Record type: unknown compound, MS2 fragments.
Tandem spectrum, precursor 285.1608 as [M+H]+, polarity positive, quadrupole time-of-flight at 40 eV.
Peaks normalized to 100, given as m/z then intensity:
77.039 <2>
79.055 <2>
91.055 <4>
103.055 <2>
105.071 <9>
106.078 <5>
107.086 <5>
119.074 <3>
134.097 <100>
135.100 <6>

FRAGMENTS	134.097 C9H12N+; 107.086 C8H11+; 106.078 C8H10+; 105.071 C8H9+; 91.055 C7H7+
FORMULA	C17H20N2O2
GROUPS	amide, methoxy, aniline nitrogen, benzene ring
SMILES	COc1ccc(NC(=O)CNc2cc(C)cc(C)c2)cc1
NAME	2-[(3,5-dimethylphenyl)amino]-N-(4-methoxyphenyl)acetamide
